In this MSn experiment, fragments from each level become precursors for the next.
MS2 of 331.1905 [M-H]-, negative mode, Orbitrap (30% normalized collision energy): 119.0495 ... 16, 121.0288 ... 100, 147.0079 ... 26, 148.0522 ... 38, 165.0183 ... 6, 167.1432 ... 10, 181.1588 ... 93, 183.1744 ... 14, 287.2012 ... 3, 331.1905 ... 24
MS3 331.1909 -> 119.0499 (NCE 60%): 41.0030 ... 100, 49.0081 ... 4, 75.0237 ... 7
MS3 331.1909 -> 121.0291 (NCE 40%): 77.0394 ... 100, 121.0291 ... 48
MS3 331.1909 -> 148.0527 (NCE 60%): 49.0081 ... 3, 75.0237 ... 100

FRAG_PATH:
C20H27O4- -(C12H20O3)-> C8H7O-
C20H27O4- -(C13H22O2)-> C7H5O2-
C20H27O4- -(C11H19O2)-> C9H8O2-
{"formula": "C20H28O4", "smiles": "CCCCC1CCC(C(C)OC(=O)c2ccccc2C(=O)O)CC1"}
